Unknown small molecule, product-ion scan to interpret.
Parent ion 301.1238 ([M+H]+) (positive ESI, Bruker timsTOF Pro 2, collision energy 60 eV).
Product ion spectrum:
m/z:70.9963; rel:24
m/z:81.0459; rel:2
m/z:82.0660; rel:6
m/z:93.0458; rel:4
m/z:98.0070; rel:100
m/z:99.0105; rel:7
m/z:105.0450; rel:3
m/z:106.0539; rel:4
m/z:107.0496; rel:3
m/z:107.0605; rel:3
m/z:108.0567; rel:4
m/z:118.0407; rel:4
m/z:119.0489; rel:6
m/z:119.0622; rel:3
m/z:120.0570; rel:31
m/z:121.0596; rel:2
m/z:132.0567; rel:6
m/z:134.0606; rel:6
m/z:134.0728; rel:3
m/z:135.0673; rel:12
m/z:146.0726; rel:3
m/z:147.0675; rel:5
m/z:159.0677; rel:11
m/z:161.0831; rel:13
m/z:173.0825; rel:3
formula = C14H16N6S
smiles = c1cn2nc(NC3CCN(Cc4cscn4)C3)ccc2n1
